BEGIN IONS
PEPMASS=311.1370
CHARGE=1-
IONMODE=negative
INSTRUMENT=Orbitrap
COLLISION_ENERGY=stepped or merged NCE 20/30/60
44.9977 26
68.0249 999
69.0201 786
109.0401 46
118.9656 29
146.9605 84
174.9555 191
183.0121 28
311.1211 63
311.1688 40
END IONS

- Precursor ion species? [M-H]-
- Best-fit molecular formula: C14H16N8O
- Key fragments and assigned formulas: 69.0201 CHN4-, 68.0249 C2H2N3-
- Substructures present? amide; benzene ring
- Tentative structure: O=C(CCCn1cnnn1)Nc1ccc(Cn2cncn2)cc1
